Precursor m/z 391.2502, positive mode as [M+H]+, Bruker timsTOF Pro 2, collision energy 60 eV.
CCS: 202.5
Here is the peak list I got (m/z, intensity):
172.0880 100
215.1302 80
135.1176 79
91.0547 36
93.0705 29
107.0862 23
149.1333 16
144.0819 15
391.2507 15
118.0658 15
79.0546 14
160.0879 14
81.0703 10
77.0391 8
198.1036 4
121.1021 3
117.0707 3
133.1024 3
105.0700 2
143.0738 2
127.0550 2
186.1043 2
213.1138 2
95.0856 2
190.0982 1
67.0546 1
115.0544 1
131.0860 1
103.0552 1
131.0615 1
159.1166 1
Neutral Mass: 390.2420
Formula: C24H30N4O
Rdbe: 12
Groups: amide; benzene ring
Smiles: O=C(CC1C2CC3CC(C2)CC1C3)N1CCn2c(Cc3ccccc3)nnc2C1
